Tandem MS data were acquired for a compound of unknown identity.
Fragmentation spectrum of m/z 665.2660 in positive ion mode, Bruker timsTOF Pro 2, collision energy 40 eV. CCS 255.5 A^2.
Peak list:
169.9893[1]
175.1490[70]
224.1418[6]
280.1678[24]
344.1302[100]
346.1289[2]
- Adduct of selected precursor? [2M+Na]+
- Which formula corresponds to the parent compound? C17H23NO3S
- Which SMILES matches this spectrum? Cc1cc(C(C)(C)C)cc(C)c1CS(=O)(=O)Cc1ccon1
